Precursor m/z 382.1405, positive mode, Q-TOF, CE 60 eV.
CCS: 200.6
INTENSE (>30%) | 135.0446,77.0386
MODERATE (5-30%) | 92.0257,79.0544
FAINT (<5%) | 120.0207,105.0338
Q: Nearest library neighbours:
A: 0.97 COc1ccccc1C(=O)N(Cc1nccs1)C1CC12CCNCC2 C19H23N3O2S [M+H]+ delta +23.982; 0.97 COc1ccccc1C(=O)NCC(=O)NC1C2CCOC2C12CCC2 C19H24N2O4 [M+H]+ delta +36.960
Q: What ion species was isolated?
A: [M+H]+
Q: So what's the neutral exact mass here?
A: 381.1325
Q: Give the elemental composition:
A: C20H19N3O5
Q: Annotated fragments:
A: 135.0446 C8H7O2+; 79.0544 C6H7+; 77.0386 C6H5+
Q: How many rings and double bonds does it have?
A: 13
Q: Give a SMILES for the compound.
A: COc1ccccc1C(=O)NCCC(=O)Nc1ccc2c(c1)C(=O)N(C)C2=O
